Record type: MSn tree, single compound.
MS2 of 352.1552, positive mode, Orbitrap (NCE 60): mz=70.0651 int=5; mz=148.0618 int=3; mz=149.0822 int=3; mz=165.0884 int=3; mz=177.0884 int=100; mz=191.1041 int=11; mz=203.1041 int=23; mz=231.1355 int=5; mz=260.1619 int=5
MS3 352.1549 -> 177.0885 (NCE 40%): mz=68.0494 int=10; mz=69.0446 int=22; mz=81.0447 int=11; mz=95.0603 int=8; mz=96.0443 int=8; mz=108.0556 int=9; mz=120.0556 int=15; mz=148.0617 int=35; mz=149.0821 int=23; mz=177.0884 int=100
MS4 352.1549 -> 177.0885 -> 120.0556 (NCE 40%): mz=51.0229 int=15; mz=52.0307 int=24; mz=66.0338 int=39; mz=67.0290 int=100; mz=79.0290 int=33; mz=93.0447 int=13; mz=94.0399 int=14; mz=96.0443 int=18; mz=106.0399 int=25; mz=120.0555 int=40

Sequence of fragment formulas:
C14H22N7O2S+ -(C7H13NO2S)-> C7H9N6+ -(CH3N3)-> C6H6N3+
Give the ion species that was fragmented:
[M+H]+
Provide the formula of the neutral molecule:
C14H21N7O2S
Enter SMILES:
Cn1c(-c2ccn[nH]2)nnc1N1CCC(N2CCCS2(=O)=O)CC1
